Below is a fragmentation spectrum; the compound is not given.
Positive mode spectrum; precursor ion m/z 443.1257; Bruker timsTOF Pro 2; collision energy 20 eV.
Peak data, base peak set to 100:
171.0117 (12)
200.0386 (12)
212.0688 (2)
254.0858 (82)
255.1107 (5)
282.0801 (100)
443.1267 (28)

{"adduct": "[M+H]+", "formula": "C20H21F3N2O4S", "rdbe": "10", "groups": "amide, methoxy, sulfonamide, benzene ring, piperidine, trifluoromethyl", "smiles": "COc1ccc(S(=O)(=O)N2CCC(C(=O)Nc3ccc(C(F)(F)F)cc3)CC2)cc1"}
